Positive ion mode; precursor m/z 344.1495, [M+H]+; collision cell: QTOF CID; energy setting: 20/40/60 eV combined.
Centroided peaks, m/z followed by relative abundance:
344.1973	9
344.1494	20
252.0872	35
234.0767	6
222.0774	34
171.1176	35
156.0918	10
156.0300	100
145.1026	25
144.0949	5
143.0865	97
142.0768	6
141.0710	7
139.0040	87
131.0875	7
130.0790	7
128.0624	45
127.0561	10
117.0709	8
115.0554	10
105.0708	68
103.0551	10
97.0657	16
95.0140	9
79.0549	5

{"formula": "C19H21NO5", "smiles": "C1COCCC1(CNC(=O)c1ccc(C(=O)O)o1)c1ccccc1C"}
